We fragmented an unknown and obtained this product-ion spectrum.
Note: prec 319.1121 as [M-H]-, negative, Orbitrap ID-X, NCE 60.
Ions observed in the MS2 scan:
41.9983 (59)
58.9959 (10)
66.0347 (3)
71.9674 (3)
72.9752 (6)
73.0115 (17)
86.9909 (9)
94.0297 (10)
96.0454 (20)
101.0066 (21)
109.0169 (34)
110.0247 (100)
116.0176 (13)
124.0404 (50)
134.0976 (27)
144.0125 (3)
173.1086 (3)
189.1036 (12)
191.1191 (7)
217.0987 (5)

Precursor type [M-H]-; M(neutral) = 319.1121 + 1.0073 = 320.1194 Da.
29 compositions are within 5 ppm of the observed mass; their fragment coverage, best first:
C16H20N2O3S -0.3 ppm, 100%
C10H21N6O2PS +3.0 ppm, 100%
C9H17FN8O2S +4.5 ppm, 100%
C13H21FN2O4S -3.8 ppm, 99%
Coverage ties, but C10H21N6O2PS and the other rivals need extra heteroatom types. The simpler C16H20N2O3S is right (-0.3 ppm; RDBE 8).
Peak-by-peak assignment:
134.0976 C9H12N-, loss of C7H7NO3S
124.0404 C6H6NO2-, loss of C10H13NOS
110.0247 C5H4NO2-, loss of C11H15NOS
109.0169 C5H3NO2-, loss of C11H16NOS
101.0066 C4H5OS-, loss of C12H14N2O2
96.0454 C5H6NO-, loss of C11H13NO2S
41.9983 CNO-, loss of C15H19NO2S; cyanate
Here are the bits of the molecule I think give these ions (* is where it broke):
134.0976 *Nc1c(C)cc(C)cc1C
Conclusion: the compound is S1CC(=O)N(CC(=O)Nc2c(C)cc(C)cc2C)C(=O)C1C, formula C16H20N2O3S.
